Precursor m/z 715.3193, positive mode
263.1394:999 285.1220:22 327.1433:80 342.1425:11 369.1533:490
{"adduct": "[2M+Na]+", "formula": "C17H22N4O4", "smiles": "COc1ccccc1OCC(=O)N1CCN(Cc2noc(C)n2)CC1", "instrument": "Bruker timsTOF Pro 2", "collision_energy": "40 eV", "ccs": "272.4"}
